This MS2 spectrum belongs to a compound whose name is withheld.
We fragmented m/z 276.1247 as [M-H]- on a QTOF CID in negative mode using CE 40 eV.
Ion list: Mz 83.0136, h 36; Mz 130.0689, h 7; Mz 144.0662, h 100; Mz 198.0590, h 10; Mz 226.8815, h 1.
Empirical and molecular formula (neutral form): C15H19NO4. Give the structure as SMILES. O=C(O)CC1COCCN1C(=O)C(C)c1ccccc1.
